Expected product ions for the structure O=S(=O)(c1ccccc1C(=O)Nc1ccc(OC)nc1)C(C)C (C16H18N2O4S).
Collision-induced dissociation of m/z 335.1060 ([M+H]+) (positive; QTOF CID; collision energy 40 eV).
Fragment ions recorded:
#mz  abundance
96.045  15
123.056  32
125.071  22
161.030  9
168.996  99
188.041  14
196.064  12
197.070  11
215.028  12
216.035  19
227.082  22
275.049  100
